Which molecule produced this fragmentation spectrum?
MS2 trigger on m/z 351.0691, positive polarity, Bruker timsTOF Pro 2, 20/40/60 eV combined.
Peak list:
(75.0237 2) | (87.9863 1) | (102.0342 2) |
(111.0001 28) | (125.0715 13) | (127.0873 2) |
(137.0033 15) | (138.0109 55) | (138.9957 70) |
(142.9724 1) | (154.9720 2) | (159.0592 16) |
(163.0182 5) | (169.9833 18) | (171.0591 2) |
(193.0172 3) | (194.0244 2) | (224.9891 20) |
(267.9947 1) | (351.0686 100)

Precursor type [M+H]+; M(neutral) = 351.0691 - 1.0073 = 350.0618 Da.
Taking C15H15ClN4O2S from the 132 candidates at 10 ppm (+4.0 ppm error, RDBE 10).
Main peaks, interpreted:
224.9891 C9H6ClN2OS+, loss of C6H10N2O
159.0592 C6H11N2OS+, loss of C9H5ClN2O
138.9957 C5H3N2OS+, loss of C10H13ClN2O
125.0715 C6H9N2O+, loss of C9H7ClN2OS
111.0001 C6H4Cl+, loss of C9H12N4O2S
Possible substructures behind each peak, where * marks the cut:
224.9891 *SCc1noc(-c2ccc(Cl)cc2)n1
159.0592 *Sc1nnc(C(C)(C)C)o1
125.0715 *c1nnc(C(C)(C)C)o1
111.0001 *c1ccc(Cl)cc1
Confirmed: CC(C)(C)c1nnc(SCc2noc(-c3ccc(Cl)cc3)n2)o1 (C15H15ClN4O2S).
